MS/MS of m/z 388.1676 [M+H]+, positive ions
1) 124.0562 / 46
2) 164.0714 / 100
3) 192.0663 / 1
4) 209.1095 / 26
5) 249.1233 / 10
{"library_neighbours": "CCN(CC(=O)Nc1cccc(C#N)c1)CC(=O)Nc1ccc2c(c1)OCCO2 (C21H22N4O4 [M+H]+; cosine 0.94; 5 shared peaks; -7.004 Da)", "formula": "C20H22FN3O4", "fragments": "249.1233 C13H17N2O3+, 209.1095 C11H14FN2O+, 124.0562 C7H7FN+", "groups": "amide; tertiary amine; benzene ring; aryl fluoride", "smiles": "CCN(CC(=O)Nc1ccc(F)cc1)CC(=O)Nc1ccc2c(c1)OCCO2", "instrument": "Bruker timsTOF Pro 2", "collision_energy": "40 eV", "ccs": "199.6"}
